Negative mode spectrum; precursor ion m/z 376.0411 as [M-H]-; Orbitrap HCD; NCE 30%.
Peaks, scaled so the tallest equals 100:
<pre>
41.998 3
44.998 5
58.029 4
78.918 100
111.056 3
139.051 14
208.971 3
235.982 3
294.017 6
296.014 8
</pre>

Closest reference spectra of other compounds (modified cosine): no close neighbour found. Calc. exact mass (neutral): 377.0487. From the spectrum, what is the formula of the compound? C15H16BrN5O2. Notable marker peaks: 78.918 = bromide, 41.998 = cyanate. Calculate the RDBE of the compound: 10. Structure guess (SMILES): CN1CCC(NC(=O)Nc2cnn(-c3ccccc3Br)c2)C1=O.
